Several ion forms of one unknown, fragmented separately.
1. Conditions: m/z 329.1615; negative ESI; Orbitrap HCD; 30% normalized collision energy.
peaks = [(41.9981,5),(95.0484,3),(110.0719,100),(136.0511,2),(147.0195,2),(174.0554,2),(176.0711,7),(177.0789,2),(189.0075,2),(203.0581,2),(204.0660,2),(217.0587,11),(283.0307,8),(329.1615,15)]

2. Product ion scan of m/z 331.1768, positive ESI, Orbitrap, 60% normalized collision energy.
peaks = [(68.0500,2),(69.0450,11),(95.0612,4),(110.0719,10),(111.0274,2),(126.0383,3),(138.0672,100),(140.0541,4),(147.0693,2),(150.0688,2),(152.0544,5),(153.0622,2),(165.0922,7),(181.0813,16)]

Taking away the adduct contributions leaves 330.1688 from 329.1615 as [M-H]-, 330.1695 from 331.1768 as [M+H]+.
FORMULA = C17H22N4O3
FRAGMENTS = from the [M+H]+ precursor, 110.0719 C5H8N3+, 69.0450 C3H5N2+
NAME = N-(1,3-dimethyl-1H-pyrazol-5-yl)-6,7-dimethoxy-1,2,3,4-tetrahydroisoquinoline-2-carboxamide
SMILES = c1c2c(cc(OC)c1OC)CCN(C(=O)Nc1cc(C)nn1C)C2
